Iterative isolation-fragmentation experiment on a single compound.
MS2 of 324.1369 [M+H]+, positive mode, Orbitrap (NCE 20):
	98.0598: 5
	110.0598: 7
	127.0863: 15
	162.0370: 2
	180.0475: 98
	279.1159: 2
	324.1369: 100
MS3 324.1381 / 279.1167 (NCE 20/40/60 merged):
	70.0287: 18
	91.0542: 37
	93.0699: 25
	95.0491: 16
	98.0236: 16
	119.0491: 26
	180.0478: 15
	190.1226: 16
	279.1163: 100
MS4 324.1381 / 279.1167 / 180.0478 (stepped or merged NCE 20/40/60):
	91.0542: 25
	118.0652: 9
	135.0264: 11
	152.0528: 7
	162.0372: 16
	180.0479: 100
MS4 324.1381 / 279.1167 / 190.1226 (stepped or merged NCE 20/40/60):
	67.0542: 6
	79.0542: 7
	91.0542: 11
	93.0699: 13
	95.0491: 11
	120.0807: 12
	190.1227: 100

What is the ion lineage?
C15H22N3O3S+, minus CH3NO gives C14H19N2O2S+, minus C5H9NO gives C9H10NOS+
Formula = C15H21N3O3S
Smiles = NC(=O)C1(O)CCN(C(=O)c2scnc2C2CCCC2)CC1
